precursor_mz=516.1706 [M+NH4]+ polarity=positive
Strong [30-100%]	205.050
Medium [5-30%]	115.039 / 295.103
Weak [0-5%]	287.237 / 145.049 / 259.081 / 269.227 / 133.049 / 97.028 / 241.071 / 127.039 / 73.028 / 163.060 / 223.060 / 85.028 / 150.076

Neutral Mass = 498.1373
Formula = C22H26O13
Precursor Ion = C22H30NO13+
Fragments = 295.103 C11H19O9+; 259.081 C11H15O7+; 205.050 C11H9O4+; 145.049 C6H9O4+; 133.049 C5H9O4+; 115.039 C5H7O3+; 97.028 C5H5O2+
Class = Organic oxygen compounds > Organooxygen compounds > Carbohydrates and carbohydrate conjugates
Smiles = O=C(O)c1cc(OC2OC(COC3OCC(O)C(O)C3O)C(O)C(O)C2O)c2ccccc2c1O
Instrument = Orbitrap ID-X
Collision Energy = NCE 15%
